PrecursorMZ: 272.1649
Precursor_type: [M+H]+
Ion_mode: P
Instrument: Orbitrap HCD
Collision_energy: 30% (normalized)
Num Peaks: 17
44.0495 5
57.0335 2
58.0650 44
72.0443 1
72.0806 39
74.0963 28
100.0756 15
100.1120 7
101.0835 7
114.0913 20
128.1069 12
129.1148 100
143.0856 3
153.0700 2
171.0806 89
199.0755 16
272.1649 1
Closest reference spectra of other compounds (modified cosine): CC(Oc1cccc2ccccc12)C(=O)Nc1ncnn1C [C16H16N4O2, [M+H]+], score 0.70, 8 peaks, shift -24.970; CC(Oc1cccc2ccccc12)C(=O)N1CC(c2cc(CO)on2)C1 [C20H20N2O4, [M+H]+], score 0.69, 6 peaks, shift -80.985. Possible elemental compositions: C9H23ClFN5O (+0.4 ppm), C8H23FN5O2P (+1.0 ppm), C17H21NO2 (+1.5 ppm), C12H24F3NS (-2.0 ppm), C7H19F2N7O2 (+2.9 ppm); 8 CHNOPSFCl formulas within 5 ppm. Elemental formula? C17H21NO2. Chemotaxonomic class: Benzenoids > Naphthalenes. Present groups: amide, benzene ring. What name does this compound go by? Napropamide. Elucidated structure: CCN(CC)C(=O)C(C)Oc1cccc2ccccc12.
